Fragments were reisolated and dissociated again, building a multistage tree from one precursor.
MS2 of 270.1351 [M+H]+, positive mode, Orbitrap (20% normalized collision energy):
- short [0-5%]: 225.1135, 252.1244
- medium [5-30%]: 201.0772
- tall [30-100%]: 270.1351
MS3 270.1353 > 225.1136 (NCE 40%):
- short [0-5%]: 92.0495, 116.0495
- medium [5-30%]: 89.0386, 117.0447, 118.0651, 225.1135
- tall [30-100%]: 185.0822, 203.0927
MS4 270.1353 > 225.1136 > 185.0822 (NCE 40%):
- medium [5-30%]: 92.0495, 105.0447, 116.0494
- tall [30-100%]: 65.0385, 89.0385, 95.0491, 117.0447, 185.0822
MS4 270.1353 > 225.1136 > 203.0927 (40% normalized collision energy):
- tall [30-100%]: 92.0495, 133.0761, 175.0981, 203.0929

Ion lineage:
C14H16N5O+ -(CH3NO)-> C13H13N4+ -(C3H4)-> C10H9N4+
{"formula": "C14H15N5O", "smiles": "Cc1nc(NC(=O)C(C)(C)C#N)nn1-c1ccccc1"}
